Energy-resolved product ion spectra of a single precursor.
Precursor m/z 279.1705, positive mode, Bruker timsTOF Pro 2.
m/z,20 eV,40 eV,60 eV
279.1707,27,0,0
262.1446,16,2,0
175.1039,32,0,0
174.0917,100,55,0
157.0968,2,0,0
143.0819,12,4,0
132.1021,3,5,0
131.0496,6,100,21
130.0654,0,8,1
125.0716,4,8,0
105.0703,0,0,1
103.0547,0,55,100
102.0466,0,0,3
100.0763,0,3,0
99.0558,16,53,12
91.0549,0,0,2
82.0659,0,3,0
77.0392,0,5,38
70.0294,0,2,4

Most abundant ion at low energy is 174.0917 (C11H12NO+); at high energy it is 103.0547 (C8H7+).
Which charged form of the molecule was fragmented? [M+H]+
List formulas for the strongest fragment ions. 262.1446 C15H20NO3+; 174.0917 C11H12NO+; 143.0819 C6H11N2O2+; 131.0496 C9H7O+; 103.0547 C8H7+; 99.0558 C4H7N2O+; 77.0392 C6H5+
Elemental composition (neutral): C15H22N2O3
Inferred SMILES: COCC(O)CN1CCNC(=O)CC1c1ccccc1
